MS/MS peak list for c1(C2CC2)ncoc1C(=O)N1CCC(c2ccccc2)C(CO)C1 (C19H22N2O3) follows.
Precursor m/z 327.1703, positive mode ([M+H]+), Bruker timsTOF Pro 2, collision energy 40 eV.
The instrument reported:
peak 78.034 32; peak 80.050 449; peak 81.034 168; peak 91.054 74; peak 105.070 23; peak 108.045 999; peak 109.029 125; peak 115.054 35; peak 117.070 91; peak 128.063 45; peak 129.070 135; peak 136.040 985; peak 138.055 22; peak 142.079 34; peak 143.086 34; peak 145.102 23; peak 157.102 30; peak 165.067 25; peak 179.083 28.
